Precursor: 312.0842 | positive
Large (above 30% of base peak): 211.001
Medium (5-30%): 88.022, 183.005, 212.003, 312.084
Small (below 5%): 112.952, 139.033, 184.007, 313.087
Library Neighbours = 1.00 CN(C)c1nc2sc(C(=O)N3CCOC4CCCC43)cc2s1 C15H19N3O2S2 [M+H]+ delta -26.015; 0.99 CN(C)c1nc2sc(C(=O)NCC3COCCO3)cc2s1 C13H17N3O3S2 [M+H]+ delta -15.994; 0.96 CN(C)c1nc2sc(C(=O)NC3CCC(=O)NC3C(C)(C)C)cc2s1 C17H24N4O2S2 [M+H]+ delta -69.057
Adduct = [M+H]+
Formula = C13H17N3O2S2
Fragments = 211.001 C8H7N2OS2+; 183.005 C7H7N2S2+
Rdbe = 7
Smiles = C1CCC(NC(=O)c2cc3sc(N(C)C)nc3s2)CO1
Instrument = Bruker timsTOF Pro 2
Collision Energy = 20/40/60 eV combined
Ccs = 170.2
